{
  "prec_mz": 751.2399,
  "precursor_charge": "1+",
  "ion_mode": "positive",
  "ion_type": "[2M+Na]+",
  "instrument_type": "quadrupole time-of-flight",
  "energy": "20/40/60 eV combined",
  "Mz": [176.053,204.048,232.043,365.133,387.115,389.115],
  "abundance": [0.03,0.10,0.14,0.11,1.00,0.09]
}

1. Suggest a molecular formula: C21H20N2O2S
2. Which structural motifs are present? amide; benzene ring; thiazole
3. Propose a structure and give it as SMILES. Cc1ccc(-c2csc(=O)n2CC(=O)N2CCCc3ccccc32)cc1
